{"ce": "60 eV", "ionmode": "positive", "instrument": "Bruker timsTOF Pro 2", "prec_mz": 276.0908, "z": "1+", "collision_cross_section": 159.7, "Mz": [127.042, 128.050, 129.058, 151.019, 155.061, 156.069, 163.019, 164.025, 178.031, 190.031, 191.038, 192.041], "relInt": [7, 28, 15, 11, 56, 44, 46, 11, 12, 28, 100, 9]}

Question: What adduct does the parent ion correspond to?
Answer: [M+H]+
Question: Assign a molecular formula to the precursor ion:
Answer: C14H15ClN3O+
Question: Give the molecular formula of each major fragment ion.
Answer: 191.038 C10H8ClN2+, 156.069 C10H8N2+, 155.061 C10H7N2+, 129.058 C9H7N+, 128.050 C9H6N+
Question: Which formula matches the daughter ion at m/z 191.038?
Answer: C10H8ClN2+
Question: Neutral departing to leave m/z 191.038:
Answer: C4H7NO
Question: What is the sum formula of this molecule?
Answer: C14H14ClN3O
Question: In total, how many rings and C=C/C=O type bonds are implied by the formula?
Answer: 9
Question: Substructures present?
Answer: lactam; benzene ring; pyridine; aryl chloride
Question: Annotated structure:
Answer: CN(c1ccnc2c(Cl)cccc12)C1CCNC1=O
